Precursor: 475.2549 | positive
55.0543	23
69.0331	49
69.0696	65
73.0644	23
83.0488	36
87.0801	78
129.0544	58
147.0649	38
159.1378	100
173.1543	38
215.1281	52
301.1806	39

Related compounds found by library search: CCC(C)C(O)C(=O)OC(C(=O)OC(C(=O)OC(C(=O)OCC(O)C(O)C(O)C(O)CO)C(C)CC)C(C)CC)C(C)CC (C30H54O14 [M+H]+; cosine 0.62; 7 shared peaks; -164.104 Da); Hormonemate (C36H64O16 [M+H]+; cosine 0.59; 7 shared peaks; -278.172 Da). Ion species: [M+H-2H2O]+. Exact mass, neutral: 510.2676. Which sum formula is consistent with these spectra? C23H42O12. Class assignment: Peptidomimetics / Depsipeptides. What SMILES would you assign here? CCC(C)C(O)C(=O)OC(C(=O)OC(C(=O)OCC(O)C(O)C(O)C(O)CO)C(C)CC)C(C)C. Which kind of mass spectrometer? Orbitrap ID-X. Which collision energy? merged NCE 20/30/60.
